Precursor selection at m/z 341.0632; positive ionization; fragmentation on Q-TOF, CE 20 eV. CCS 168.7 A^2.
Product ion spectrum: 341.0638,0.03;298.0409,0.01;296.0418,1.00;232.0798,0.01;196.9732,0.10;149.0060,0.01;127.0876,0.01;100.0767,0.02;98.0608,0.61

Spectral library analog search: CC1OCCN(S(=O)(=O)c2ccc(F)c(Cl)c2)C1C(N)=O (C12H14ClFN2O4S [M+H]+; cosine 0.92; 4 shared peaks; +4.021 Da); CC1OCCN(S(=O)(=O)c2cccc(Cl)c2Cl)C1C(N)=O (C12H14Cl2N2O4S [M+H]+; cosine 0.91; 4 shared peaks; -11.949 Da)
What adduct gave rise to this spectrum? [M+H]+
Which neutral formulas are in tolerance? C14H16N2O4S2 (+2.3 ppm), C11H21Cl2F2O3P (-4.2 ppm), C17H12F4OS (+4.2 ppm), C9H14F2N6O2S2 (-8.4 ppm); 120 CHNOPSFCl formulas within 10 ppm
Identify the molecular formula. C14H16N2O4S2
Structure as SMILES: S(=O)(=O)(c1csc2ccccc12)N1CCOC(C)C1C(N)=O
